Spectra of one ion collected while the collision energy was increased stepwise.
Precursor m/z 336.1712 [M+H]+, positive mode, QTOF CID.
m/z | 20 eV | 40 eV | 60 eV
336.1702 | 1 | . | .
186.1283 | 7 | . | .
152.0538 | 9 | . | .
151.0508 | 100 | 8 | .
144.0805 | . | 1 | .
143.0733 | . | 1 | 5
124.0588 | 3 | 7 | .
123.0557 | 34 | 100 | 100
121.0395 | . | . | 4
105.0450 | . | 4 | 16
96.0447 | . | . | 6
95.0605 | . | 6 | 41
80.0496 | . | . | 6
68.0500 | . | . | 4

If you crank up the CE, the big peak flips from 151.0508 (C7H7N2O2+) to 123.0557 (C6H7N2O+).
FORMULA: C20H21N3O2
SMILES: CCCN(C(=O)Cn1nc(C)ccc1=O)c1cccc2ccccc12
